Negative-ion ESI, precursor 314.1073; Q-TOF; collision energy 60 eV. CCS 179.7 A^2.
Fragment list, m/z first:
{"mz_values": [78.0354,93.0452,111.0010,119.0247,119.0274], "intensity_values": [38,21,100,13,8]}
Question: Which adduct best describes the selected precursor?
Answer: [M-H]-
Question: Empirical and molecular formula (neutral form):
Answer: C17H18ClN3O
Question: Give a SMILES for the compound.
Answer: C1CCCN(C(=O)Nc2ccncc2)C1c1ccc(Cl)cc1
Question: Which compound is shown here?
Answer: 2-(4-chlorophenyl)-N-(pyridin-4-yl)piperidine-1-carboxamide
